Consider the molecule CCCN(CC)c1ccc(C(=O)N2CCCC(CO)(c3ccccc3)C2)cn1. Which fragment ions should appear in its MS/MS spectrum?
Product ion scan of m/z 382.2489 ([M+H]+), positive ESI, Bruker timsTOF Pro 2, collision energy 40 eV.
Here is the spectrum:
strong (>30%): 149.0714 191.1184 382.2501
medium (5-30%): 91.0546 129.0707 151.0870 163.0870 193.1342 200.1079 220.1445 340.2028 354.2177
CCS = 199.3
